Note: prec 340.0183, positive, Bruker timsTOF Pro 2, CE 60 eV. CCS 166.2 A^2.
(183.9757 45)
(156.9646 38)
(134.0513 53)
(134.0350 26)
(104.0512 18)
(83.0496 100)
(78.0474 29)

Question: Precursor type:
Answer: [M+H]+
Question: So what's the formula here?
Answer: C14H14BrNO4
Question: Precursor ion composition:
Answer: C14H15BrNO4+
Question: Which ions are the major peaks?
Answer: 183.9757 C7H7BrN+; 156.9646 C6H6Br+; 134.0350 C8H6O2+; 104.0512 C7H6N+; 83.0496 C5H7O+; 78.0474 C6H6+
Question: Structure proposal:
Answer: O=C(O)C(NC(=O)C1C2COCC21)c1ccccc1Br
Question: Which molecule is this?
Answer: 2-(2-bromophenyl)-2-{[(1R,5S,6R)-3-oxabicyclo[3.1.0]hexan-6-yl]formamido}acetic acid
